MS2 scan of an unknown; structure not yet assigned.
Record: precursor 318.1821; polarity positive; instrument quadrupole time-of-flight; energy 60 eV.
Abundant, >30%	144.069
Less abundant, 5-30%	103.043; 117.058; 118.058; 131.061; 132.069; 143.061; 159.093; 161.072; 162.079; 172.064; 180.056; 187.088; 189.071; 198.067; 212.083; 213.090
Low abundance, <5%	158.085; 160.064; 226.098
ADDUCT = [M+H]+
FORMULA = C17H23N3O3
SMILES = C(C)OC1CC(N(C)C(=O)c2ccc3c(c2)nc(CO)n3C)C1
